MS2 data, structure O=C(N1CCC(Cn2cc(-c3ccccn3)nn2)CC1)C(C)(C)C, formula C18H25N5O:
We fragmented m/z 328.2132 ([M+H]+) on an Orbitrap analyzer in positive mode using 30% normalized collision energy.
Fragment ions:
     mass       int assignment
-----------------------------
  57.0698       999     C4H9+
  98.0964       453   C6H12N+
 119.0603        26   C7H7N2+
 182.1540        54 C11H20NO+
 199.1230        32
 300.2071        49
 328.2131        34 C18H26N5O+
